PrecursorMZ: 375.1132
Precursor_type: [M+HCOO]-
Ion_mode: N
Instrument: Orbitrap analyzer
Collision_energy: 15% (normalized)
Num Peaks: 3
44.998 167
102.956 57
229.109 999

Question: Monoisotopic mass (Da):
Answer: 330.1150
Question: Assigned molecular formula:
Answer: C16H18N4O2S
Question: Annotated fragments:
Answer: 229.109 C12H13N4O-
